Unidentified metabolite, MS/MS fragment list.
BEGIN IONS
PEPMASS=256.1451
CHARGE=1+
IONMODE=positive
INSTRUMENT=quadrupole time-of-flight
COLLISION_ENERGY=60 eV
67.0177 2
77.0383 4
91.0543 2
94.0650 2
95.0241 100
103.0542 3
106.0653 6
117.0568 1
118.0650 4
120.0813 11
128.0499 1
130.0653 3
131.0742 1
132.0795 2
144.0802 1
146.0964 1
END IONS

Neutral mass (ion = [M+H]+): 256.1451 - 1.0073 = 255.1378 Da.
Note: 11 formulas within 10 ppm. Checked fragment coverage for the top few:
C7H19ClFN7 +1.5 ppm, 75%
C12H18FN3O2 -1.9 ppm, 94%
C15H17N3O +2.6 ppm, 96%
Rather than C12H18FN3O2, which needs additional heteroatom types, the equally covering C15H17N3O is selected (+2.6 ppm, RDBE 9).
Assigned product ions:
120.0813 C8H10N+, loss of C7H8N2O
118.0650 C8H8N+, loss of C7H10N2O
106.0653 C7H8N+, loss of C8H10N2O
103.0542 C8H7+, loss of C7H11N3O
95.0241 C4H3N2O+, loss of C11H15N
77.0383 C6H5+, loss of C9H13N3O; phenyl
Product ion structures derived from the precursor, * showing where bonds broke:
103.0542 *c1ccccc1C(*)C
95.0241 *C(=O)c1cc[nH]n1
77.0383 *c1ccccc1*
In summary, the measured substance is CC1CCCN(C(=O)c2cc[nH]n2)c2ccccc21, of composition C15H17N3O.
